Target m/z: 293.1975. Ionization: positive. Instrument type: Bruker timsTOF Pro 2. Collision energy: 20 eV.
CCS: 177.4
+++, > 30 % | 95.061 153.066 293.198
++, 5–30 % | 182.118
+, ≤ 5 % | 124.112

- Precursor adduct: [M+H]+
- Neutral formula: C15H24N4O2
- Identify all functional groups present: amide; primary amine; imidazole
- In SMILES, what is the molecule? Cn1ccnc1COCC(=O)NC1CCC2(CC1)CC2N
